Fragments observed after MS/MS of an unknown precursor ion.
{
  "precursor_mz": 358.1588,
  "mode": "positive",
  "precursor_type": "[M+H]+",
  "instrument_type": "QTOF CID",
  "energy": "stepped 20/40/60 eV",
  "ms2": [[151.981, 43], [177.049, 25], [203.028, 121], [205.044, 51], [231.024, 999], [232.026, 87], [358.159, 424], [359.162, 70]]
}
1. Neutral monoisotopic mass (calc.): 357.1511
2. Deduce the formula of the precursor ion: C19H24N3O2S+
3. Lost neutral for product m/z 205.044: C9H15NO
4. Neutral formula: C19H23N3O2S
5. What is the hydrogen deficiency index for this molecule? 10
6. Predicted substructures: amide; pyridine; thiophene
7. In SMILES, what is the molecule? CC1(C)CCC(NC(=O)c2sccc2NC(=O)c2ccncc2)CC1
8. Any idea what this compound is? N-{2-[(4,4-dimethylcyclohexyl)carbamoyl]thiophen-3-yl}pyridine-4-carboxamide
